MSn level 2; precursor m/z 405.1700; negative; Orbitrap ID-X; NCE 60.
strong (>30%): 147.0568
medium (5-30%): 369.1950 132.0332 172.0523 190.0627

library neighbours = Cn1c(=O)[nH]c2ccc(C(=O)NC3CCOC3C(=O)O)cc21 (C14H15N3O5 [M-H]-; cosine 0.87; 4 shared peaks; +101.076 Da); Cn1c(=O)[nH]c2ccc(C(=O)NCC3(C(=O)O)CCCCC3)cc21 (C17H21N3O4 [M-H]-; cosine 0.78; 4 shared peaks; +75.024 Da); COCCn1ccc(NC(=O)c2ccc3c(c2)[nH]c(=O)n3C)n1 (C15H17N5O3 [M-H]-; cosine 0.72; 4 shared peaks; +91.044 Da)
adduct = [M+Cl]-
neutral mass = 370.2005
formula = C20H26N4O3
smiles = Cn1c(=O)[nH]c2ccc(C(=O)NC3CCN(C(=O)C4CCCCC4)C3)cc21
